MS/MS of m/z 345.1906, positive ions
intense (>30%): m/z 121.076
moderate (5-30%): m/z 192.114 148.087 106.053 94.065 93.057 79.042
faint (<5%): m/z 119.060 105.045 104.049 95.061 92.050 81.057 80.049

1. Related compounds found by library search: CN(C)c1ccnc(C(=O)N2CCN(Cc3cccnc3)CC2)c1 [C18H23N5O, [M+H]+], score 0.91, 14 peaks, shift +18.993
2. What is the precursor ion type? [M+H]+
3. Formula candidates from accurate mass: C16H23F3N4O (+2.7 ppm), C10H25FN6O6 (+4.0 ppm), C16H31F3S2 (+4.1 ppm), C18H24N4O3 (-4.4 ppm), C13H30ClFN4OS (+5.9 ppm); 44 CHNOPSFCl formulas within 10 ppm
4. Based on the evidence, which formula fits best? C16H23F3N4O
5. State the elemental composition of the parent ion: C16H24F3N4O+
6. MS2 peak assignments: 192.114 C10H14N3O+, 148.087 C8H10N3+, 121.076 C7H9N2+, 106.053 C6H6N2+, 94.065 C6H8N+
7. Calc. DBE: 6
8. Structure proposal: CN(C)c1ccnc(C(=O)N2CCN(CC(F)(F)F)CC2(C)C)c1
9. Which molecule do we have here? 2-[2,2-dimethyl-4-(2,2,2-trifluoroethyl)piperazine-1-carbonyl]-N,N-dimethylpyridin-4-amine
10. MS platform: Bruker timsTOF Pro 2
11. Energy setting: 60 eV
12. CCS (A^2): 179.8
